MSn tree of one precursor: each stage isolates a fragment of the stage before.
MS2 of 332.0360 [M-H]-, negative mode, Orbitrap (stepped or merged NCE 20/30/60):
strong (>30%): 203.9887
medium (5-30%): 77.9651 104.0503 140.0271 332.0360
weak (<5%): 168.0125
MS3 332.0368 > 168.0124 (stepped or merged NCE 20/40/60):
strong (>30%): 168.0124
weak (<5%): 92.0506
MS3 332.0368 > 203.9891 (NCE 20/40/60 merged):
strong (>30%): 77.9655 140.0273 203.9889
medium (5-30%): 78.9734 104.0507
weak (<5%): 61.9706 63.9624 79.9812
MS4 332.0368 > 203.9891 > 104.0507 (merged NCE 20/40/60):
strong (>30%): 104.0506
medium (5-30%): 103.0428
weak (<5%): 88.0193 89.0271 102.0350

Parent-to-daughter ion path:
C13H15ClNO5S- -(C6H9ClO3)-> C7H6NO2S-
C13H15ClNO5S- -(C6H8O3)-> C7H7ClNO2S-
Formula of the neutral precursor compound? C13H16ClNO5S
Can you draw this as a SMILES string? Cc1ccc(Cl)c(S(=O)(=O)NC2(CC(=O)O)CCOC2)c1
